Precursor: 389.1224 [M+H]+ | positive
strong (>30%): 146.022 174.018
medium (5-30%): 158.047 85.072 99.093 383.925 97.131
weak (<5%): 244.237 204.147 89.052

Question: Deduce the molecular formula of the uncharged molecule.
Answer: C19H15F3N4O2
Question: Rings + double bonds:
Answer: 13
Question: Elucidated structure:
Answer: Cc1nnc(C2Cc3ccccc3CN2C(=O)c2ccc(C(F)(F)F)nc2)o1
Question: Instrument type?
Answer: Bruker timsTOF Pro 2
Question: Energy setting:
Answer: 60 eV
Question: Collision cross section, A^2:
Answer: 206.3
